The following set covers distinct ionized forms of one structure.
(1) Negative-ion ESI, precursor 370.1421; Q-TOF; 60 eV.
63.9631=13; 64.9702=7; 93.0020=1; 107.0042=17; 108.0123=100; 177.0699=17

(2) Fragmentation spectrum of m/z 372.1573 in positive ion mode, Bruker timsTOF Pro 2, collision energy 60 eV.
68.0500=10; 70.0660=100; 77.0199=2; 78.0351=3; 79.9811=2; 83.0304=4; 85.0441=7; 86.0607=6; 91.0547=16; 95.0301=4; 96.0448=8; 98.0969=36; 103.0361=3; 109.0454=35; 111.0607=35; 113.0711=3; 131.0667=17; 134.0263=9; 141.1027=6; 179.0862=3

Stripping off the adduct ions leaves 371.1494 from 370.1421 as [M-H]-; 371.1500 from 372.1573 as [M+H]+.
Q: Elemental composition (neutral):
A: C14H24F3N3O3S
Q: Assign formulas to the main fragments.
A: from the [M+H]+ precursor, 131.0667 C7H9F2+; 111.0607 C7H8F+; 98.0969 C6H12N+; 70.0660 C4H8N+; 68.0500 C4H6N+
Q: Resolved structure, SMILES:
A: CCNS(=O)(=O)C1CCN(C(=O)NCC2(C(F)(F)F)CCCC2)C1
